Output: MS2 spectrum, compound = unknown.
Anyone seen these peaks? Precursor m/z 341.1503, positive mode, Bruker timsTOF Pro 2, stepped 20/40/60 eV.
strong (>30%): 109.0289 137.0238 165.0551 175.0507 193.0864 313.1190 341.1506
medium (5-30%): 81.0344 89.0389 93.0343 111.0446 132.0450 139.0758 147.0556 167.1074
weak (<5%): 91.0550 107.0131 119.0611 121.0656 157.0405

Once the [M+H]+ adduct is accounted for, M = 341.1503 - 1.0073 = 340.1430 Da.
Of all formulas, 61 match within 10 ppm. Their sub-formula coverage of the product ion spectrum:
C12H20N8O2S +0.1 ppm, 100%
C16H21FN2O5 -1.3 ppm, 99%
C19H20N2O4 +2.1 ppm, 100%
C14H21ClN6O2 +4.6 ppm, 99%
C13H21N6O3P +5.1 ppm, 100%
Rather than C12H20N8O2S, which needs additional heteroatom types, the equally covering C19H20N2O4 is selected (+2.1 ppm, RDBE 11).
Interpreting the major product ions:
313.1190 C17H17N2O4+, loss of ethylene (C2H4)
193.0864 C11H13O3+, loss of C8H8N2O
175.0507 C9H7N2O2+, loss of C10H14O2
165.0551 C9H9O3+, loss of C10H12N2O
147.0556 C8H7N2O+, loss of C11H14O3
139.0758 C8H11O2+, loss of C11H10N2O2
132.0450 C8H6NO+, loss of C11H15NO3
Observed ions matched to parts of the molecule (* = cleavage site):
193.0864 *C(=O)c1ccc(OCC)c(OCC)c1
175.0507 *C(=O)Nc1ccc2c(c1)C(=O)NC2
147.0556 *Nc1ccc2c(c1)C(=O)NC2
132.0450 *c1ccc2c(c1)C(=O)NC2
Note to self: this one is CCOc1ccc(C(=O)Nc2ccc3c(c2)C(=O)NC3)cc1OCC, C19H20N2O4.
